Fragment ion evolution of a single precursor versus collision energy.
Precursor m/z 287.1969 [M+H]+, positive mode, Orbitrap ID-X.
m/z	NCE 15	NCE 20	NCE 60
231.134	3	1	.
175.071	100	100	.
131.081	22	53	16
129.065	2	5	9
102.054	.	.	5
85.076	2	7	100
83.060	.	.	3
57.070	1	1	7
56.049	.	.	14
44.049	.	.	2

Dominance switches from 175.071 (C6H11N2O4+) to 85.076 (C4H9N2+) across the collision energy range.
1. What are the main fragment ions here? 175.071 C6H11N2O4+, 131.081 C5H11N2O2+, 85.076 C4H9N2+, 56.049 C3H6N+
2. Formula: C14H26N2O4
3. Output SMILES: CC(C)(C)OC(=O)C1CN(C(=O)OC(C)(C)C)CCN1
